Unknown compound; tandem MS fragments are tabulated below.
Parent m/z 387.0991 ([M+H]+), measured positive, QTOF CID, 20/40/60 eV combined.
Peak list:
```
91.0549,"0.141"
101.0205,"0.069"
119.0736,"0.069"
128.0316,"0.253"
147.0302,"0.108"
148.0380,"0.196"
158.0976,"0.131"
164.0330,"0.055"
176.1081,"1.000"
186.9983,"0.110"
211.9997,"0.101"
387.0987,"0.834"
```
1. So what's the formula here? C17H17F3N2O3S
2. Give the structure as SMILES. CC1CN(S(=O)(=O)c2cccnc2C(F)(F)F)C(c2ccccc2)CO1
